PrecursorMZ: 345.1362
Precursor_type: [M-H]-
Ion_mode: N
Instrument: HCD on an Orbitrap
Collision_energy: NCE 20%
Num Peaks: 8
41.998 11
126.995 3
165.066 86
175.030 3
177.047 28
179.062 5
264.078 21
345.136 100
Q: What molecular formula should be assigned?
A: C19H23ClN2O2
Q: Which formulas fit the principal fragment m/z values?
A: 264.078 C14H15ClNO2-, 165.066 C8H9N2O2-, 41.998 CNO-
Q: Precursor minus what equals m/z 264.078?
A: C5H7N
Q: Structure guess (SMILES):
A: Cn1cccc1C(O)CNC(=O)C1(c2ccc(Cl)cc2)CCCC1
